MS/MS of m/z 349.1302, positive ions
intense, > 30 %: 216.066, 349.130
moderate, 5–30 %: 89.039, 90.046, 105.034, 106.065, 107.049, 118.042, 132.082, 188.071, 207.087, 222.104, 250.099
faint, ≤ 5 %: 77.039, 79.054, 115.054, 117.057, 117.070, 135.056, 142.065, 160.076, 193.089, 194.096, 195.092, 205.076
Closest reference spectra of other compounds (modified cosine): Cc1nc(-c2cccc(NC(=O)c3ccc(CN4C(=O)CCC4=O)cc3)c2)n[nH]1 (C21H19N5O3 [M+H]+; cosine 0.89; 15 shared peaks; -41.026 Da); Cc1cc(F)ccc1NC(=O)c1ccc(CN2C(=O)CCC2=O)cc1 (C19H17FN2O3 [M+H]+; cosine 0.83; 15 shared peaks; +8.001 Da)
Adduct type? [M+H]+
Formula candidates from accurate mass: C13H22Cl2N6O (-0.8 ppm), C19H16N4O3 (+2.0 ppm), C11H20F4N4O2S (-4.0 ppm), C15H28Cl2F2S (-7.9 ppm); 87 CHNOPSFCl formulas within 10 ppm
Molecular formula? C19H16N4O3
Assign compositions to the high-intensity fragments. 222.104 C14H12N3+; 216.066 C12H10NO3+; 107.049 C7H7O+; 106.065 C7H8N+; 105.034 C7H5O+
Elucidated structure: O=C(Nc1cccc2cn[nH]c12)c1ccc(CN2C(=O)CCC2=O)cc1
Instrument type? Bruker timsTOF Pro 2
CE: stepped 20/40/60 eV
Collision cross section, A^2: 182.9
